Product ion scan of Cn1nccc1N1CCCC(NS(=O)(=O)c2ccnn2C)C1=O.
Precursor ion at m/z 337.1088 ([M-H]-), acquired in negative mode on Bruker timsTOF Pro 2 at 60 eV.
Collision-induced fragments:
# M/Z rel_int
160.019 55
145.008 36
96.057 35
81.046 100
81.034 25
77.966 45
Collision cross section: 173.9
